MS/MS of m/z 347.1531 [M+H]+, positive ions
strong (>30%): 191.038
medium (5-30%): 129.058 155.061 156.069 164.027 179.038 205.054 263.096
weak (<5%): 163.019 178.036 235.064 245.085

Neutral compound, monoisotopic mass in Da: 346.1448
Elemental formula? C19H23ClN2O2
Top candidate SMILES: Clc1ccc2nccc(N3CCC(OC4CCOCC4)CC3)c2c1
Instrument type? Bruker timsTOF Pro 2
Which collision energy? 60 eV
CCS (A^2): 186.9
